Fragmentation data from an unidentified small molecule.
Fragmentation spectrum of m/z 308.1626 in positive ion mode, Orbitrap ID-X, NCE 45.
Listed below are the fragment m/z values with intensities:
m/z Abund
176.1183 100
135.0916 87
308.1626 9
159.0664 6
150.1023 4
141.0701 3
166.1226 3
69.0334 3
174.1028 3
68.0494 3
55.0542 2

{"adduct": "[M+H]+", "neutral_mass": "307.1545", "formula": "C16H17N7", "rdbe": "12", "groups": "aniline nitrogen; nitrile; pyrimidine", "smiles": "CN(c1ccnc(C2CC2)n1)C1CN(c2nccnc2C#N)C1"}
